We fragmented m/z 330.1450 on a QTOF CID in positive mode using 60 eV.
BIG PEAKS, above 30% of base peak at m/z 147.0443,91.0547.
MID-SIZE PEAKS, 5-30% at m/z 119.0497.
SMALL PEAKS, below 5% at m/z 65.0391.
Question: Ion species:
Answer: [M+H]+
Question: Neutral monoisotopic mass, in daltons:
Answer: 329.1376
Question: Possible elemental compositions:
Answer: C17H19N3O4 (+0.5 ppm), C17H22ClF2NO (+5.8 ppm), C10H24N3O7P (+7.7 ppm), C17H19F4NO (-7.8 ppm), C12H25FNO6P (-8.0 ppm); 48 CHNOPSFCl formulas within 10 ppm
Question: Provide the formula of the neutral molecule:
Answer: C17H19N3O4
Question: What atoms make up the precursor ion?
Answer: C17H20N3O4+
Question: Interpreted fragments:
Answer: 147.0443 C9H7O2+, 119.0497 C8H7O+, 91.0547 C7H7+
Question: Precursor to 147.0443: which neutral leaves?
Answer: C8H13N3O2
Question: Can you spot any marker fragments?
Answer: 91.0547 = benzyl/tropylium
Question: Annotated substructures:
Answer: amide; methoxy; benzene ring; pyrrolidine
Question: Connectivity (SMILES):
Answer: COC1CC(c2nnc(C)o2)N(C(=O)c2cccc3c2OCC3)C1
